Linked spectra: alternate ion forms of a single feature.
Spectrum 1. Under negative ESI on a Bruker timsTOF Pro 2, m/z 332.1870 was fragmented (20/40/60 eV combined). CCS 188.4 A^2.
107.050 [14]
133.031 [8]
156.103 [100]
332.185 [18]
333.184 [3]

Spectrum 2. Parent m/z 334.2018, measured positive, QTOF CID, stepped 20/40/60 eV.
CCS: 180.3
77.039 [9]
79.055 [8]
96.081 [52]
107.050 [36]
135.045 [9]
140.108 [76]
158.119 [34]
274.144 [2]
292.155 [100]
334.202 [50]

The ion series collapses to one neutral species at 333.1943 from 332.1870 as [M-H]-, 333.1945 from 334.2018 as [M+H]+.
What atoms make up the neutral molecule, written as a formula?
C19H27NO4
Give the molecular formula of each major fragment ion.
from the [M-H]- precursor, 156.103 C8H14NO2-; 133.031 C8H5O2-; 107.050 C7H7O-
Elucidated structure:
O=C(O)CCC1CCCN(C(=O)Cc2ccccc2OC(C)C)C1
